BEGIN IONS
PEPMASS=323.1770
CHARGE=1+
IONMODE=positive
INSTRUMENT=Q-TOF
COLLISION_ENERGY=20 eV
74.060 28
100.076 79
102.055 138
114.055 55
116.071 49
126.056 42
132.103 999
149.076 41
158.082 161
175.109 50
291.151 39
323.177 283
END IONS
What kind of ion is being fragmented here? [M+H]+
Give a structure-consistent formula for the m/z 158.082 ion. C7H12NO3+
Informative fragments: 100.076 = methylene-morpholinium
Identify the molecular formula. C17H23FN2O3
Detected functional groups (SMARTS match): methoxy; urea; benzene ring; morpholine; aryl fluoride
Proposed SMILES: COCC1CN(C(=O)NCC2(c3ccccc3F)CC2)CCO1
